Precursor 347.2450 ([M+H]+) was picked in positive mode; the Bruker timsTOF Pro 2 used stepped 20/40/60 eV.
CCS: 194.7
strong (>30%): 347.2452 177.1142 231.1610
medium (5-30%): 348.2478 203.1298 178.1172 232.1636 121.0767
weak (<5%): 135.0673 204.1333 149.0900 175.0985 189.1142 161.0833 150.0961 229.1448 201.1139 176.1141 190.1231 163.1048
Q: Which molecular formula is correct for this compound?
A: C19H30N4O2
Q: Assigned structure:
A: c1nc(N2CCCC2)cc(N2CCC(OCC3CCCCO3)CC2)n1
